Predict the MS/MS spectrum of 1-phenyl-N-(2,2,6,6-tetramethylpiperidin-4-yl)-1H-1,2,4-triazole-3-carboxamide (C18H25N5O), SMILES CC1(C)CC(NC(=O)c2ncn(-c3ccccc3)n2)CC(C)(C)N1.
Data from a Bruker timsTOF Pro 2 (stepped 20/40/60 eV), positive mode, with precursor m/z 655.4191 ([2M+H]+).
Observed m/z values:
328.214,100 (C18H26N5O+) | 311.188,2 (C18H23N4O+) | 255.124,17 (C14H15N4O+) | 189.077,7 (C9H9N4O+) | 123.117,2 (C9H15+)
CCS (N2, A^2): 275.4
